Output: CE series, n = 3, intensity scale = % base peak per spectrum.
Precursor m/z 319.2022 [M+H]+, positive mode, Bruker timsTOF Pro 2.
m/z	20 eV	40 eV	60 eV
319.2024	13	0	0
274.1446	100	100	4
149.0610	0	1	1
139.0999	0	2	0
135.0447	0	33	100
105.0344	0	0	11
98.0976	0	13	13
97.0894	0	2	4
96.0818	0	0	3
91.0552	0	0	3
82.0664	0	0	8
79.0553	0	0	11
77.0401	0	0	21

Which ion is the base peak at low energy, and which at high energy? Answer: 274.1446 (C16H20NO3+) and 135.0447 (C8H7O2+), respectively.
Empirical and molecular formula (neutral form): C18H26N2O3. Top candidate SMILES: CN(C)CC1CCCCN1C(=O)CCc1cccc2c1OCO2.
